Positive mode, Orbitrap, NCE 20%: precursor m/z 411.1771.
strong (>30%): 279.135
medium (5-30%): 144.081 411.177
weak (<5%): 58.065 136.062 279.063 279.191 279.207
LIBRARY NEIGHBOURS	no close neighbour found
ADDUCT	[M+H]+
CANDIDATE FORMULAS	C20H22N6O4 (-1.0 ppm), C19H25F2N4O2P (+3.7 ppm), C22H31ClO3S (+3.9 ppm); 73 CHNOPSFCl formulas within 5 ppm
FORMULA	C20H22N6O4
FRAGMENTS	279.135 C15H15N6+, 144.081 C10H10N+, 136.062 C5H6N5+
RDBE	13
SMILES	OCC1OC(n2cnc3c(NCCc4c[nH]c5ccccc45)ncnc32)C(O)C1O
NAME	A2AR-agonist-1
